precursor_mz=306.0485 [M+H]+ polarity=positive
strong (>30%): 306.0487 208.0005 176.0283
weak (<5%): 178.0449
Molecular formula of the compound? C12H11N5OS2. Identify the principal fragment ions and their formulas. 208.0005 C8H6N3S2+; 176.0283 C8H6N3S+. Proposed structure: Cc1nnc(CSCc2csc(-c3ncccn3)n2)o1. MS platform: Bruker timsTOF Pro 2. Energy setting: 20 eV. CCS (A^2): 161.3.
